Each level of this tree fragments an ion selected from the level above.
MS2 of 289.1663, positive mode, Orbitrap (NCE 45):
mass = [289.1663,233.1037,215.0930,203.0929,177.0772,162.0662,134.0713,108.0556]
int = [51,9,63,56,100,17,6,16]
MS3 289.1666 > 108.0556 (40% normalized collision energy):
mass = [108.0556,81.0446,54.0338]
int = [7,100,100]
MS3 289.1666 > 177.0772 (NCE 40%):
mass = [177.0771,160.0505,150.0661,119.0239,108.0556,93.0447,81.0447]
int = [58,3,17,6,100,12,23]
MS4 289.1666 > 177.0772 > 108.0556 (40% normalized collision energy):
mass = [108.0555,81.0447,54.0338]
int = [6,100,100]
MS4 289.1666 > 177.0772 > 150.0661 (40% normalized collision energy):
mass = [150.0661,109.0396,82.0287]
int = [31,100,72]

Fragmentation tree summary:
C15H21N4O2+ -(C7H12O)-> C8H9N4O+ -(CHN)-> C7H8N3O+
1. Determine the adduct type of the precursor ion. [M+H]+
2. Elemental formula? C15H20N4O2
3. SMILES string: C(=O)(NC1CCOC(C)(C)C1)c1ccc2nnc(C)n2c1
